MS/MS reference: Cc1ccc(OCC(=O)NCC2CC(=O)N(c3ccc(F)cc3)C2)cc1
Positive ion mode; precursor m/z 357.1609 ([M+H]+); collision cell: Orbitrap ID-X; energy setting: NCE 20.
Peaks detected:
DOMINANT (> 30 %): 357.1604 [C20H22FN2O3+] | INTERMEDIATE (5–30 %): 121.0642 [C8H9O+] 135.0435 [C8H7O2+] 138.0544 [C7H8NO2+] 339.1498 [C20H20FN2O2+] | MINOR (≤ 5 %): 44.0492 [C2H6N+] 133.0643 [C9H9O+]
